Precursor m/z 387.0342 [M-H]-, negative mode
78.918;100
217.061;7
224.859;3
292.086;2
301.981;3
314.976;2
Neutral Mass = 388.0423
Formula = C18H17BrN2O3
Diagnostic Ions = 78.918 = bromide
Rdbe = 11
Smiles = COc1cc(NC(=O)c2cccc(Br)c2)ccc1N1CCCC1=O
Instrument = Orbitrap ID-X
Collision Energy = 60% (normalized)
